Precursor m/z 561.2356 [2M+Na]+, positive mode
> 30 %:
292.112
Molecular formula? C14H17F2NO2
DBE: 6
Which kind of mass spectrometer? Bruker timsTOF Pro 2
Energy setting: 20/40/60 eV combined
Collision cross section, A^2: 222.0
